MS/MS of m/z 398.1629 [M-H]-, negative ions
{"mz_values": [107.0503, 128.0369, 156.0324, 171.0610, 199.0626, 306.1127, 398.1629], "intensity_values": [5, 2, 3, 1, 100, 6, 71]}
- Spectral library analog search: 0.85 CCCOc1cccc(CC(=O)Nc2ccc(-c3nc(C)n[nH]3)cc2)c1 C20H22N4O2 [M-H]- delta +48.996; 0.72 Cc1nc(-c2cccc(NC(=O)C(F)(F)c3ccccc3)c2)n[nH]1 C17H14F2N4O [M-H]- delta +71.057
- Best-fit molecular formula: C23H21N5O2
- Which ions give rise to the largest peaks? 306.1127 C17H14N4O2-; 199.0626 C10H7N4O-; 107.0503 C7H7O-
- SMILES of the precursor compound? Cc1n[nH]c(-c2ccc(NC(=O)Cc3cccc(OCc4cccnc4)c3)cc2)n1
- MS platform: Bruker timsTOF Pro 2
- Which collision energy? stepped 20/40/60 eV
- Collision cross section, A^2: 192.8
